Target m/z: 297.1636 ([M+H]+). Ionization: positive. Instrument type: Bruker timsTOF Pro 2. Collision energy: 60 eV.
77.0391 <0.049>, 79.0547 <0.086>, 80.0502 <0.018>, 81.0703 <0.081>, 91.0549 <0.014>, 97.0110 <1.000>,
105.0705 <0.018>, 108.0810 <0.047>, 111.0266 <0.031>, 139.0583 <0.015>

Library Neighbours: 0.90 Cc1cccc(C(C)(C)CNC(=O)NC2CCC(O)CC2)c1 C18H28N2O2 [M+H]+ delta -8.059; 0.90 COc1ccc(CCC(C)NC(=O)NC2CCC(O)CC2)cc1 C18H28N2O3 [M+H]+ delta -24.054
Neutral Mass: 296.1558
Candidate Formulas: C8H24N8S2 (-0.7 ppm), C15H24N2O2S (+1.6 ppm), C17H22F2O2 (-8.3 ppm); 24 CHNOPSFCl formulas within 10 ppm
Formula: C15H24N2O2S
Precursor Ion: C15H25N2O2S+
Smiles: C1(NC(=O)NCC(C)Cc2cccs2)CCC(O)CC1
